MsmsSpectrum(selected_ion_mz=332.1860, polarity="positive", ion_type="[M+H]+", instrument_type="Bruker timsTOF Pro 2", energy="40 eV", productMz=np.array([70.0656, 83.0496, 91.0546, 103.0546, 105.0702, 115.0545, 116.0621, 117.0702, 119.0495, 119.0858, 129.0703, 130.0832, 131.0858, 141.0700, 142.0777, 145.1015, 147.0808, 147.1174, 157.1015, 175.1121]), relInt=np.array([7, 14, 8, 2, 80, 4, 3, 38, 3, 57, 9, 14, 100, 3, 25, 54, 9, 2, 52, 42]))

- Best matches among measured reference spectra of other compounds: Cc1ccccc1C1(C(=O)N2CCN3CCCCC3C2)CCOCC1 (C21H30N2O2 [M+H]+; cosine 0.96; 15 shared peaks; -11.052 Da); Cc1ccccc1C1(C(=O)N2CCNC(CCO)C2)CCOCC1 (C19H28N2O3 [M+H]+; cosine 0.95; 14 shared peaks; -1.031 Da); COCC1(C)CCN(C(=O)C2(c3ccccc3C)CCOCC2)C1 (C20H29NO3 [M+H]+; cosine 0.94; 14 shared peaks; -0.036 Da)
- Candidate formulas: C19H25NO4 (+1.1 ppm), C14H26ClN5O2 (+3.7 ppm), C17H22FN5O (-6.4 ppm), C9H24ClF2N9 (-7.3 ppm); 28 CHNOPSFCl formulas within 10 ppm
- what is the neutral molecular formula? C19H25NO4
- IHD? 8
- Resolved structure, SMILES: Cc1ccccc1C1(C(=O)N2CCCC2CC(=O)O)CCOCC1
- Name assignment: 2-{1-[4-(2-methylphenyl)oxane-4-carbonyl]pyrrolidin-2-yl}acetic acid
